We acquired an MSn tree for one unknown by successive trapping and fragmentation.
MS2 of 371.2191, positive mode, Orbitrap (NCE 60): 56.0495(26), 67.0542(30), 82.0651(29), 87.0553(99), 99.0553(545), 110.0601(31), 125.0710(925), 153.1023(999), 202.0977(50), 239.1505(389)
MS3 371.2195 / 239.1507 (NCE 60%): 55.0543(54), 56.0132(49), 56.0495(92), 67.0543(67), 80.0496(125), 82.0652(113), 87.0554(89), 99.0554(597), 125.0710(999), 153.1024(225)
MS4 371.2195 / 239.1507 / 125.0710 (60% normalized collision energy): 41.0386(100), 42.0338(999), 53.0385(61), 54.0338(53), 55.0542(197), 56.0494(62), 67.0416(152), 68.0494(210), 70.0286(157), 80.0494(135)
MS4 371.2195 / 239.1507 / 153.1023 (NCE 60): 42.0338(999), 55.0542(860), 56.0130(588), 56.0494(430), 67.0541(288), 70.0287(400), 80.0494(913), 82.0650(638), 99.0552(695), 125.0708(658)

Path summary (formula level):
C19H27N6O2+, minus C8H8N2 gives C11H19N4O2+, minus C5H10N2O gives C6H9N2O+
C19H27N6O2+, minus C8H8N2 gives C11H19N4O2+, minus C3H6N2O gives C8H13N2O+
Q: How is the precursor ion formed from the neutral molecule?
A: [M+H]+
Q: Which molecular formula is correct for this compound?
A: C19H26N6O2
Q: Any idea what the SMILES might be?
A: C1CN(C(=O)NCCn2c(C)nc3ccccc32)CCC1N1CCNC1=O
Q: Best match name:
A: N-[2-(2-methyl-1H-1,3-benzodiazol-1-yl)ethyl]-4-(2-oxoimidazolidin-1-yl)piperidine-1-carboxamide
